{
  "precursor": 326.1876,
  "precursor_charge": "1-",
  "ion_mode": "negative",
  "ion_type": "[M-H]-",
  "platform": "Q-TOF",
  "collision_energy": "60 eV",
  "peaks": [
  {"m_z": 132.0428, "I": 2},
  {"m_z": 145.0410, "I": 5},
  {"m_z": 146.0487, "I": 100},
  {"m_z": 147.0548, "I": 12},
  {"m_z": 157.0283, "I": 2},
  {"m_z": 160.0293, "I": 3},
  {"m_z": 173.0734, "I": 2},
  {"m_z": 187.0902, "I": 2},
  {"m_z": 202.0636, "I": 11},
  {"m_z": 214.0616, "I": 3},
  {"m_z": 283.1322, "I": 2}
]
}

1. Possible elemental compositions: C19H25N3O2 (+0.6 ppm), C11H29N5O4S (+2.6 ppm), C16H26FN3O3 (-2.9 ppm), C11H30ClN7S (-7.1 ppm); 27 CHNOPSFCl formulas within 10 ppm
2. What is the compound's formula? C19H25N3O2
3. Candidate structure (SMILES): Cn1c(=O)[nH]c2ccc(C(=O)N(CC3CCCCC3)C3CC3)cc21
